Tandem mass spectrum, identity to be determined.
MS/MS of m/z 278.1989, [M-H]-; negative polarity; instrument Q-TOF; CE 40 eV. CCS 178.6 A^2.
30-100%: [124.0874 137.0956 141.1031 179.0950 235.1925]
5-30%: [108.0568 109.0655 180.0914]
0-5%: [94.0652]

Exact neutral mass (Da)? 279.2059
Which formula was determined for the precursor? C14H24N5O-
For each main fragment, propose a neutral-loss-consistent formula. 179.0950 C8H11N4O-; 141.1031 C7H13N2O-; 124.0874 C6H10N3-; 109.0655 C7H9O-; 108.0568 C5H6N3-; 94.0652 C6H8N-
Which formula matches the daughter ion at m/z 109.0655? C7H9O-
Precursor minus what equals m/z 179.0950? C6H13N
Proposed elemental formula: C14H25N5O
Double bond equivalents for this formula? 5
Which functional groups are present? urea; piperidine
Compound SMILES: CC1CCCN(C(=O)NCc2n[nH]c(C(C)(C)C)n2)C1
